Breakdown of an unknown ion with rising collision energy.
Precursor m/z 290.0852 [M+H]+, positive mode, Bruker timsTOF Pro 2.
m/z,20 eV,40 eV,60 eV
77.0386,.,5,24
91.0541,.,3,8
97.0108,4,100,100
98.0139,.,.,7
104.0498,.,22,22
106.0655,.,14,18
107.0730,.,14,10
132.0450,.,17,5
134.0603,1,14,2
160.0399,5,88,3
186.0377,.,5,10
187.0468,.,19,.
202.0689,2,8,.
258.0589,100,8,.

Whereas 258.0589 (C14H12NO2S+) is the most intense fragment under gentle conditions, 97.0108 (C5H5S+) prevails under harsh ones.
fragments: 258.0589 C14H12NO2S+; 187.0468 C11H9NS+; 160.0399 C9H6NO2+; 134.0603 C8H8NO+; 132.0450 C8H6NO+; 107.0730 C7H9N+; 106.0655 C7H8N+; 104.0498 C7H6N+
formula: C15H15NO3S
smiles: Cc1ccc(C(=O)OC)cc1NC(=O)Cc1ccsc1
name: methyl 4-methyl-3-[2-(thiophen-3-yl)acetamido]benzoate
